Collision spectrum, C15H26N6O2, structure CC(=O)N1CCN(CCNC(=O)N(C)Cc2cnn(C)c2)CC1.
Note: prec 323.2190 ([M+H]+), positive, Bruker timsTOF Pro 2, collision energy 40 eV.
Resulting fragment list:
95.0608=100|156.1140=38|113.0716=17|155.0823=16|198.1243=10|112.0765=8|126.1031=3|195.1250=2.
CCS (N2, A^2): 181.6
